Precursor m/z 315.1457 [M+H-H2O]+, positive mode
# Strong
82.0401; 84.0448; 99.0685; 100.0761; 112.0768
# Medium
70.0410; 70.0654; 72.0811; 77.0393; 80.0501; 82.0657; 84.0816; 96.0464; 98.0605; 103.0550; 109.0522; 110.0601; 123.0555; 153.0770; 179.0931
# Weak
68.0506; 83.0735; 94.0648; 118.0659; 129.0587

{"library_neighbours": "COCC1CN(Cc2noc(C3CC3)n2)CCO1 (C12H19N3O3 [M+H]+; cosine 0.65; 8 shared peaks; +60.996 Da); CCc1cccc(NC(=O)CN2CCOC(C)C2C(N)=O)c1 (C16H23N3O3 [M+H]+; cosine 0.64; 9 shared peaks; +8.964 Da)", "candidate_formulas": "C15H28Cl2F2O (+1.4 ppm), C16H20N4O4 (+1.6 ppm), C11H20F4N4O3 (+5.5 ppm), C15H24O8 (+5.6 ppm); 48 CHNOPSFCl formulas within 10 ppm", "formula": "C16H20N4O4", "fragments": "112.0768 C6H10NO+, 84.0448 C4H6NO+, 82.0401 C3H4N3+", "smiles": "O=C(COc1ccc(CO)cc1)N1CCOC(Cn2ccnn2)C1", "instrument": "Bruker timsTOF Pro 2", "collision_energy": "60 eV", "ccs": "162.3"}
